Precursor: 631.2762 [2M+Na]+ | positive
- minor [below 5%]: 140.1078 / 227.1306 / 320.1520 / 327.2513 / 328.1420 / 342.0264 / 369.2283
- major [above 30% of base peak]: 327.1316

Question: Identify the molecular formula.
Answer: C16H20N2O4
Question: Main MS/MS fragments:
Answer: 327.1316 C16H20N2NaO4+
Question: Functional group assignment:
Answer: carboxylic acid; amide; benzene ring
Question: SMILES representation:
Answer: CC(NC(=O)C1CCCC1)C(=O)Nc1ccc(C(=O)O)cc1
Question: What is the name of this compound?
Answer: 4-[2-(cyclopentylformamido)propanamido]benzoic acid
Question: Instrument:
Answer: Bruker timsTOF Pro 2
Question: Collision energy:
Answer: 40 eV
Question: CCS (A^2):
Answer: 249.7
